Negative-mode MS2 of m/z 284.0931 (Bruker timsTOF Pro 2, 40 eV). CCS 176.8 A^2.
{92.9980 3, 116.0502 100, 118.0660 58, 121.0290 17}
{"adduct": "[M-H]-", "formula": "C16H15NO4", "fragments": "121.0290 C7H5O2-, 118.0660 C8H8N-, 116.0502 C8H6N-", "smiles": "CCc1ccc(C(=O)N2CCc3cc(C(=O)O)ccc32)o1", "name": "1-(5-ethylfuran-2-carbonyl)-2,3-dihydro-1H-indole-5-carboxylic acid"}
